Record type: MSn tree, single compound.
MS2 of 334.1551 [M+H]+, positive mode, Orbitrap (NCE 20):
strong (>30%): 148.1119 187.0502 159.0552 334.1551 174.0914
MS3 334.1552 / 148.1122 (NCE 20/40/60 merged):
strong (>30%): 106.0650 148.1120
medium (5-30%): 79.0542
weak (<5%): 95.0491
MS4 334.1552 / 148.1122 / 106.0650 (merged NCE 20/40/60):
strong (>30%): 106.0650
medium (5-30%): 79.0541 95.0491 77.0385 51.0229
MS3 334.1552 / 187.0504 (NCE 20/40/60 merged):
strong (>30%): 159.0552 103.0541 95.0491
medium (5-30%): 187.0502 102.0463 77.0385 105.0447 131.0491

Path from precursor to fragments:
C20H20N3O2+, minus C10H6N2O2 gives C10H14N+, minus C3H6 gives C7H8N+
C20H20N3O2+, minus C10H13N gives C10H7N2O2+
- Empirical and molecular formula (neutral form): C20H19N3O2
- Candidate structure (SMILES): CC1Cc2ccccc2N(C(=O)Cc2n[nH]c(=O)c3ccccc23)C1
